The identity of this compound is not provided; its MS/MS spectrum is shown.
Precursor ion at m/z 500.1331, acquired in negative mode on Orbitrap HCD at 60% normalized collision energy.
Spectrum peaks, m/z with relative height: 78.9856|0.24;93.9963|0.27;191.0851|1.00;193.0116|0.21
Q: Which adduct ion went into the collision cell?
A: [M+HCOO]-
Q: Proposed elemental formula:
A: C20H26FN3O4S2
Q: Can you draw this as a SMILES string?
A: CS(=O)(=O)NCC1CCCCN1C(=O)C1CSC2(c3ccc(F)cc3)CCC(=O)N12
